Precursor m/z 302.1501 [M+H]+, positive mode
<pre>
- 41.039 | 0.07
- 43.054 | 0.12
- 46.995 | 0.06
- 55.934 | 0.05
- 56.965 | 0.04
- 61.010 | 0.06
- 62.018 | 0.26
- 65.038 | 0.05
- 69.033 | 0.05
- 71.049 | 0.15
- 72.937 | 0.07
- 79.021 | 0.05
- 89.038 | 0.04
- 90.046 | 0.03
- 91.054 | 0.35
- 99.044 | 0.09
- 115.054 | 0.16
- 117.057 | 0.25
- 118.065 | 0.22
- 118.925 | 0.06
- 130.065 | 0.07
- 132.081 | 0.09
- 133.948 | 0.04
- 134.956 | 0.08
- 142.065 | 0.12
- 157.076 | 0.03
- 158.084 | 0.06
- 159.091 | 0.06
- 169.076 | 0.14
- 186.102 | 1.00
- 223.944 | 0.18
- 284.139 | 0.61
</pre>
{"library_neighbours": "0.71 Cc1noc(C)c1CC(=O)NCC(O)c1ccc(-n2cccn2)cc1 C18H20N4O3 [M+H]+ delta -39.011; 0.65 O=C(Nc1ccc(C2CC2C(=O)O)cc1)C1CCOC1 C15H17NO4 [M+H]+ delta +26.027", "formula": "C16H19N3O3", "neutral_losses": "H2O (water) to 284.139", "smiles": "O=C(NCC(O)c1ccc(-n2cccn2)cc1)C1CCOC1", "instrument": "Orbitrap ID-X, MSn scans merged into one pseudo-MS2", "collision_energy": "merged NCE 15/20/40/60"}
